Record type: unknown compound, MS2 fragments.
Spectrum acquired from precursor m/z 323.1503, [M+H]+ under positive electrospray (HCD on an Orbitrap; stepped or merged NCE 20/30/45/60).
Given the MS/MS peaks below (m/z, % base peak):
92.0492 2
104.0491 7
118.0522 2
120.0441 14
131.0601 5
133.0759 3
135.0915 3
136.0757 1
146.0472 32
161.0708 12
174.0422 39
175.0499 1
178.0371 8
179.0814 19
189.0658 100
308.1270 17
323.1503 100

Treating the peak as [M+H]+ leaves a neutral of 323.1503 - 1.0073 = 322.1430 Da.
5 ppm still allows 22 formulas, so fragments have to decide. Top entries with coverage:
C18H18N4O2 +0.1 ppm, 97%
C9H20FN8O2P -0.2 ppm, 90%
C15H19FN4O3 -3.4 ppm, 100%
C16H23N2O3P -5.0 ppm, 100%
Tied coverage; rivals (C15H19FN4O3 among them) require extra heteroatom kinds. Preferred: C18H18N4O2, +0.1 ppm, RDBE 12.
Key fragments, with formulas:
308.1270 C17H16N4O2+, loss of a methyl radical (CH3)
189.0658 C10H9N2O2+, loss of C8H10N2
174.0422 C9H6N2O2+, loss of C9H13N2
161.0708 C9H9N2O+, loss of C9H10N2O
146.0472 C8H6N2O+, loss of C10H13N2O
131.0601 C8H7N2+, loss of C10H12N2O2
104.0491 C7H6N+, loss of C11H13N3O2
The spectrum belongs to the C18H18N4O2 compound COc1c2ccc(C(=O)N3CCCc4cnccc43)cc2nn1C.
